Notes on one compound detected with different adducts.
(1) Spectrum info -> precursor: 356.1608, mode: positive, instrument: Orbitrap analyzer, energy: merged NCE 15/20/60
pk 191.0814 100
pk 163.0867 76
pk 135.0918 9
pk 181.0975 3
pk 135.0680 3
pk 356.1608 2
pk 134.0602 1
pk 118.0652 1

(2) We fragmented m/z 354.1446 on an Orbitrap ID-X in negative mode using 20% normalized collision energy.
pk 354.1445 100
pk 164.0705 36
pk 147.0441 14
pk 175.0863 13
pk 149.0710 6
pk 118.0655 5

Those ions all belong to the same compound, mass 355.1535 from 356.1608 as [M+H]+; 355.1519 from 354.1446 as [M-H]-.
Formula: C19H21N3O4
Fragments: from the [M+H]+ precursor, 191.0814 C10H11N2O2+, 163.0867 C9H11N2O+, 135.0918 C8H11N2+
Smiles: O=C(Cn1nc2c(cc1=O)CCCC2)NC(Cc1ccccc1)C(=O)O
